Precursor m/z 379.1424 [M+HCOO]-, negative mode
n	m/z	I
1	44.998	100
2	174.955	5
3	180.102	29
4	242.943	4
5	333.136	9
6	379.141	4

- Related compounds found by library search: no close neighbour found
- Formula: C18H23ClN2O2
- Fragment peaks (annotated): 333.136 C18H22ClN2O2-; 180.102 C10H14NO2-
- Tentative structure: Cc1ccc(N2CC(C(=O)NC3CCCCC3)CC2=O)cc1Cl
- MS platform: Orbitrap ID-X
- CE: NCE 15%
